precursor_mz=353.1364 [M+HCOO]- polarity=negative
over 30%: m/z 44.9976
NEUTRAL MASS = 308.1386
FORMULA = C16H16N6O
PRECURSOR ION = C17H17N6O3-
SMILES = O=C1CN(c2ccc3nncn3n2)CCN1Cc1ccccc1
INSTRUMENT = Orbitrap ID-X
COLLISION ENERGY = NCE 20
